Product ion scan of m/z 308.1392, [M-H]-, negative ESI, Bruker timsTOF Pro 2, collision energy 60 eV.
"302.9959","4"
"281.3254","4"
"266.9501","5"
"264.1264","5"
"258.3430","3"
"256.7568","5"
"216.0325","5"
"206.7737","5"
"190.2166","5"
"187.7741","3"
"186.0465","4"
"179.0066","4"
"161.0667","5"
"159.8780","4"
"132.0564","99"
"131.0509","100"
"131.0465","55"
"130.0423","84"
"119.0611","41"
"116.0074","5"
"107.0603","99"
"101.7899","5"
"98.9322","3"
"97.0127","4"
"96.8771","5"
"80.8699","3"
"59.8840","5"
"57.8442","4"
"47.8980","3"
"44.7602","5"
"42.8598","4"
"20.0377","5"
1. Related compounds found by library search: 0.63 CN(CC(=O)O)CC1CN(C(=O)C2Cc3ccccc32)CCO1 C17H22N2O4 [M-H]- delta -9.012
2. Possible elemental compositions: C11H24FN5S2 (+2.5 ppm), C11H24N3O5P (+3.6 ppm), C18H19N3O2 (-4.0 ppm), C11H19N9S (-6.3 ppm); 26 CHNOPSFCl formulas within 10 ppm
3. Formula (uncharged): C18H19N3O2
4. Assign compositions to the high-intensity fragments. 132.0564 C7H6N3-, 131.0509 C9H7O-, 107.0603 C6H7N2-
5. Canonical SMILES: COc1cccc(C2CC2C(=O)Nc2cnc(C3CC3)nc2)c1
